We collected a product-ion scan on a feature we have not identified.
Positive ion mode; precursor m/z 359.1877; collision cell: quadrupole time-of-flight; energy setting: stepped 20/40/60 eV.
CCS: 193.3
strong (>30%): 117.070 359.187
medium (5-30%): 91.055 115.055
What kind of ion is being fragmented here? [M+H]+
What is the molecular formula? C22H22N4O
Elucidated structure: c1cc(Cn2c(=O)n3nc(CC(C)C)nc3c3ccccc32)ccc1C=C
